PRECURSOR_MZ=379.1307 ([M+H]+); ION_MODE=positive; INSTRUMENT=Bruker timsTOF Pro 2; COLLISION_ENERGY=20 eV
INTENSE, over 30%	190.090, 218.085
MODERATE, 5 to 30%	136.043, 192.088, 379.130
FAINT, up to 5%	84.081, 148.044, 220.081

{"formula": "C16H21F3N2O3S", "smiles": "CCCS(=O)(=O)N1CCCC(C(=O)Nc2cccc(C(F)(F)F)c2)C1", "name": "1-(propane-1-sulfonyl)-N-[3-(trifluoromethyl)phenyl]piperidine-3-carboxamide"}
